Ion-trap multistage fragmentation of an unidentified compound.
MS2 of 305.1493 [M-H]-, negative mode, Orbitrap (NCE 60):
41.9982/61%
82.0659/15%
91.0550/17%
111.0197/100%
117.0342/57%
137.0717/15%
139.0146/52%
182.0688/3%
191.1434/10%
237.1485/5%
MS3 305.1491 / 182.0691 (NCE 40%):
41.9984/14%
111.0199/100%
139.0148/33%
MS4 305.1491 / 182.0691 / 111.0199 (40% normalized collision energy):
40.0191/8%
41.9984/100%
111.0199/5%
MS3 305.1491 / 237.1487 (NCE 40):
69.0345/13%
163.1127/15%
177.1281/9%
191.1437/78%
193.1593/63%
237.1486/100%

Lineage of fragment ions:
C16H21N2O4-, minus C8H11O gives C8H10N2O3-, minus C4H7O gives C4H3N2O2-
FORMULA: C16H22N2O4
SMILES: COC1(CC(C)C)NC(=O)C(O)(Cc2ccccc2)NC1=O
NAME: Diatretol
REPORTED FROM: Lepista sordida, Clitocybe diatreta
